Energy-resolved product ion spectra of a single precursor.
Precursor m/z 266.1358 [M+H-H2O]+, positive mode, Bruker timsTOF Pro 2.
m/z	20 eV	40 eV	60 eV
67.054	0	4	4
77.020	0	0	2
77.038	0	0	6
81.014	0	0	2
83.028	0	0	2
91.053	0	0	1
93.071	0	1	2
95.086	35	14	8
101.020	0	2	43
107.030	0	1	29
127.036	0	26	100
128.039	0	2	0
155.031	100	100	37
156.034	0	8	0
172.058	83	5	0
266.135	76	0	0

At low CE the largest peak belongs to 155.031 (C8H5F2O+); by high CE, 127.036 (C7H5F2+) is largest.
FORMULA	C15H19F2NO2
SMILES	Cc1cc(C(=O)NC2CCCC2(C)CO)c(F)cc1F
